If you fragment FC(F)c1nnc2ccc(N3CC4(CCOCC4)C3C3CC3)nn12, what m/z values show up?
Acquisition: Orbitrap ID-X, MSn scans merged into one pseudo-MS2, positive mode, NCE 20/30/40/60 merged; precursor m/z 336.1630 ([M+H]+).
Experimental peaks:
73.0196 → 10
79.0290 → 20
96.0244 → 9
123.0352 → 19
169.0521 → 10
171.0477 → 12 C6H5F2N4+
198.0586 → 100 C7H6F2N5+
336.1634 → 10 C16H20F2N5O+
